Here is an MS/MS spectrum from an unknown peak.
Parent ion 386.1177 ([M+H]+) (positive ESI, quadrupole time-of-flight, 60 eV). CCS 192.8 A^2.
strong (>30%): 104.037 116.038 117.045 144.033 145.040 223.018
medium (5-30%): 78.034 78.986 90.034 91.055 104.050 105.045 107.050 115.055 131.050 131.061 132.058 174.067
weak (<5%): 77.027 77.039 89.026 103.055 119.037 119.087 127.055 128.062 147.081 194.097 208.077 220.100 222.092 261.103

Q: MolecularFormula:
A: C19H19N3O4S
Q: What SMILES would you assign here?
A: c1ccc2c(C(=O)NC3(c4cccc(OC)c4)CC3)nc(S(C)(=O)=O)n2c1
